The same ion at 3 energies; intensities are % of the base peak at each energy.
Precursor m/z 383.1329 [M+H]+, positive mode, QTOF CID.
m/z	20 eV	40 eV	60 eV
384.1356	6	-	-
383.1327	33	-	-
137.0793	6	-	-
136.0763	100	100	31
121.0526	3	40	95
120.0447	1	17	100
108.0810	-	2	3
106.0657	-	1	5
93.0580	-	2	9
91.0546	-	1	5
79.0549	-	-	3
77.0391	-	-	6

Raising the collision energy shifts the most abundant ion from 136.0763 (C8H10NO+) to 120.0447 (C7H6NO+).
Q: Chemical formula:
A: C17H17F3N4O3
Q: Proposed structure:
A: COc1ccccc1N1CC(C(=O)Nc2cnn(CC(F)(F)F)c2)CC1=O
